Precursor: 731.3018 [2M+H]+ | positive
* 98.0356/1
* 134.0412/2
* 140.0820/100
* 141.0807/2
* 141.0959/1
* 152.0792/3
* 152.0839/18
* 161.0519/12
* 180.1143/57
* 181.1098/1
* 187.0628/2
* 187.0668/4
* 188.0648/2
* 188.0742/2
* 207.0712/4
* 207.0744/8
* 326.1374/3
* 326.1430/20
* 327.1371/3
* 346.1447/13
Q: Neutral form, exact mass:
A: 365.1463
Q: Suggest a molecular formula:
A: C17H18F3N5O
Q: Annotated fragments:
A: 187.0668 C11H8FN2+; 140.0820 C6H10N3O+
Q: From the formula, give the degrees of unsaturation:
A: 10
Q: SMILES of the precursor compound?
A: C(CCNc1cc(C#N)ccc1C(F)(F)F)n1nc2n(c1=O)CCCC2
Q: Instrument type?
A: Bruker timsTOF Pro 2
Q: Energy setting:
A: 60 eV
